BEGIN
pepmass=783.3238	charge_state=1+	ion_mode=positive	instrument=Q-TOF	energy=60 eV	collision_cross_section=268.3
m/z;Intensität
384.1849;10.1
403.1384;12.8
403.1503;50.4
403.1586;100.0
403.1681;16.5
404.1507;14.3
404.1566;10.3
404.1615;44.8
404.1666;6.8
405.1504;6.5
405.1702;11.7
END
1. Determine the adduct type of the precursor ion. [2M+Na]+
2. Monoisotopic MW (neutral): 380.1671
3. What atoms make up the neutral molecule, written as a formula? C21H24N4OS
